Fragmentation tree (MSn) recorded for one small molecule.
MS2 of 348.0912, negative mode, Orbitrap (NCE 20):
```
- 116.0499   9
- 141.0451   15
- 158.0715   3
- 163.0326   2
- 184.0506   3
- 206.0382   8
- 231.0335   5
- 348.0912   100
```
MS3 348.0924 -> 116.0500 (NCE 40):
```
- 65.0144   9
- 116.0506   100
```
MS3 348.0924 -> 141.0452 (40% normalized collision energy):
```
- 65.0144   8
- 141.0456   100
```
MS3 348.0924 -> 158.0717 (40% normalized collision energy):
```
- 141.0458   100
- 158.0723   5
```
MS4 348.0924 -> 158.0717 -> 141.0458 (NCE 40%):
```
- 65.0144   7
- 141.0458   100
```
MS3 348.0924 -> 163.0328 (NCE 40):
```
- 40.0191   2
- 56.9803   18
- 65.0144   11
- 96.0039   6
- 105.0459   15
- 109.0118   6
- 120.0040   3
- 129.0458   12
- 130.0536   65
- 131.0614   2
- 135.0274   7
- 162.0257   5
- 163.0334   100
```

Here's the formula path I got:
C18H14N5OS- -(C10H8N4OS)-> C8H6N-
C18H14N5OS- -(C9H9N3OS)-> C9H5N2-
C18H14N5OS- -(C9H6N2OS)-> C9H8N3- -(H3N)-> C9H5N2-
C18H14N5OS- -(C10H7N3O)-> C8H7N2S-
Adduct	[M-H]-
Formula	C18H15N5OS
Smiles	Cc1ccc(-c2cc(C(=O)NN=Cc3c[nH]c4ccccc34)n[nH]2)s1
